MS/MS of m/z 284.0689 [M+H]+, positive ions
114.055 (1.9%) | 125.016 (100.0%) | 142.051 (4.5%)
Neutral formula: C13H14ClNO4
Any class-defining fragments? 125.016 = chlorobenzyl
Q: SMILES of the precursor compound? C(OCc1ccccc1Cl)C(=O)NC1(C(=O)O)CC1
Which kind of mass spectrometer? Bruker timsTOF Pro 2
Energy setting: 20 eV
CCS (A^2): 232.6
